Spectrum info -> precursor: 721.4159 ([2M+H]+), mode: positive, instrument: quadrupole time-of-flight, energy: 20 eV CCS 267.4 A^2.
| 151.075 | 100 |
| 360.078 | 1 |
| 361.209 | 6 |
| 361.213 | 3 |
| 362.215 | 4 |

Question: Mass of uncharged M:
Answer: 360.2049
Question: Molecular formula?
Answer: C20H28N2O4
Question: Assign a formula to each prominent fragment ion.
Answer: 361.213 C20H29N2O4+; 151.075 C9H11O2+
Question: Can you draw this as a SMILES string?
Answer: COc1ccc(COC(=O)c2cc(C(C)C)n(C(C)(C)C)n2)cc1OC
